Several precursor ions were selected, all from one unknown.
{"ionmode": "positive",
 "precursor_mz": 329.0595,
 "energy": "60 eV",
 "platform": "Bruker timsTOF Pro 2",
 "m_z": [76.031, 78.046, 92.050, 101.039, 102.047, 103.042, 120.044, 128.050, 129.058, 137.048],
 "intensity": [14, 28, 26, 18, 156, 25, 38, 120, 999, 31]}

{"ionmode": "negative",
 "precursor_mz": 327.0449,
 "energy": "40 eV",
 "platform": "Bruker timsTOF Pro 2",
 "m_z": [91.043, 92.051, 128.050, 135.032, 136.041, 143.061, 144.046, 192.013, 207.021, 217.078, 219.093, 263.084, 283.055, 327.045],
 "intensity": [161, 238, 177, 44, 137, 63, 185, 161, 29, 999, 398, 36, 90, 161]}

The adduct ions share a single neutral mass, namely 328.0522 from 329.0595 as [M+H]+, 328.0522 from 327.0449 as [M-H]-.
MolecularFormula: C16H12N2O4S. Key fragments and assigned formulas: from the [M+H]+ precursor, 137.048 C7H7NO2+, 129.058 C9H7N+, 128.050 C9H6N+, 120.044 C7H6NO+. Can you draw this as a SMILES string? O=C(O)c1cccc(NS(=O)(=O)c2cccc3ncccc23)c1. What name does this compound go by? 3-(quinoline-5-sulfonamido)benzoic acid.
